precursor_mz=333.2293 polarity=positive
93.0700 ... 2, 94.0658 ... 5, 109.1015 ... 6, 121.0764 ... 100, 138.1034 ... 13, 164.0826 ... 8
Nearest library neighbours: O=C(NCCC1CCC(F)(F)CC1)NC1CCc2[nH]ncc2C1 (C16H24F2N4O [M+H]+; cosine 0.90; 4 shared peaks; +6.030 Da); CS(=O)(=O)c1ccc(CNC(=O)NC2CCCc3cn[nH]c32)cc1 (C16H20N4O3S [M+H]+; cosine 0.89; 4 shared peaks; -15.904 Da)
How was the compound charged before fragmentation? [M+H]+
Monoisotopic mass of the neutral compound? 332.2212
Give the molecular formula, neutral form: C18H28N4O2
Fragment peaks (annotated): 164.0826 C8H10N3O+; 138.1034 C7H12N3+; 121.0764 C7H9N2+; 109.1015 C8H13+; 94.0658 C6H8N+
Write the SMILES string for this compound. O=C(NC1CCC2(CCOCC2)CC1)NC1CCc2[nH]ncc2C1
Instrument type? Bruker timsTOF Pro 2
Energy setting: 40 eV
Collision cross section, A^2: 193.8
